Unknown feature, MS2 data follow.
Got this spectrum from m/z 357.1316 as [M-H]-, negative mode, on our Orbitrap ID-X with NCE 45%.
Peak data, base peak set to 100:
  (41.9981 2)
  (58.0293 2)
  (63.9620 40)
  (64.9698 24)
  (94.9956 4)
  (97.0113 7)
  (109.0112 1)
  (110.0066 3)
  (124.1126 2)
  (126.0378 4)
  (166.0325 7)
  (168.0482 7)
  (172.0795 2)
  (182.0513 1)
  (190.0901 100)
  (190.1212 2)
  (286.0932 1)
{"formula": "C16H26N2O3S2", "smiles": "CC(=O)NCCc1ccc(S(=O)(=O)NC2CCCCCCC2)s1"}
